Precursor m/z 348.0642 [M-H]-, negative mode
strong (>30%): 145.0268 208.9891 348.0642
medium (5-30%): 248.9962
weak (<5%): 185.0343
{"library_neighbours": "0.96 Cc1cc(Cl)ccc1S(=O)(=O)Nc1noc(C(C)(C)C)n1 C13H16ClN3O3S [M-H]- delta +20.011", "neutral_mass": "349.0708", "candidate_formulas": "C13H14F3N3O3S (+1.9 ppm), C9H13F5N5O2P (-3.5 ppm), C13H17F2N3O2S2 (-4.4 ppm), C11H21Cl2NO7 (+5.6 ppm); 106 CHNOPSFCl formulas within 10 ppm", "formula": "C13H14F3N3O3S", "fragments": "208.9891 C7H4F3O2S-, 145.0268 C7H4F3-", "groups": "sulfonamide; benzene ring; trifluoromethyl", "smiles": "CC(C)(C)c1nc(NS(=O)(=O)c2ccccc2C(F)(F)F)no1", "name": "N-(5-tert-butyl-1,2,4-oxadiazol-3-yl)-2-(trifluoromethyl)benzene-1-sulfonamide", "instrument": "Bruker timsTOF Pro 2", "collision_energy": "20/40/60 eV combined", "ccs": "172.6"}
